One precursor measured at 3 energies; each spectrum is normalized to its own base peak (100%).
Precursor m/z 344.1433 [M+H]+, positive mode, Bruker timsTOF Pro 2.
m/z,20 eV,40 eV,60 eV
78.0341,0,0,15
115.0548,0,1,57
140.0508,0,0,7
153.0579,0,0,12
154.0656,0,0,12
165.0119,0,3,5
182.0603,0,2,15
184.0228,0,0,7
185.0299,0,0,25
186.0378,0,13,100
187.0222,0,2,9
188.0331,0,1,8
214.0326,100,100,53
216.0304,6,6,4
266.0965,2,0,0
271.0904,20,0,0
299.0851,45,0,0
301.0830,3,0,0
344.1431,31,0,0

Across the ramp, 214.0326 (C12H8NOS+) is the base peak at the low end and 186.0378 (C11H8NS+) at the high end.
Fragments: 299.0851 C16H15N2O2S+; 271.0904 C15H15N2OS+; 214.0326 C12H8NOS+; 186.0378 C11H8NS+; 185.0299 C11H7NS+; 78.0341 C5H4N+
Formula: C18H21N3O2S
Smiles: c1ccc(C(=O)N(CC)CC(=O)NCC)c(Sc2ccccc2)n1
